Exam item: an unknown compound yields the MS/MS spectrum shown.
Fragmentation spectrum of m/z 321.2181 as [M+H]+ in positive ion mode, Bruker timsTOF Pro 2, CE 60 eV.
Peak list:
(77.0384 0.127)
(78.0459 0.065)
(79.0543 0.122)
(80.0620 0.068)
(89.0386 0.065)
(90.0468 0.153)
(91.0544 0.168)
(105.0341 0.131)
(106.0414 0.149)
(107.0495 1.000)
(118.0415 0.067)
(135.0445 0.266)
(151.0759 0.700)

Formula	C18H28N2O3
Smiles	COc1ccc(CNCCC(=O)NC2CCCCC2)cc1OC
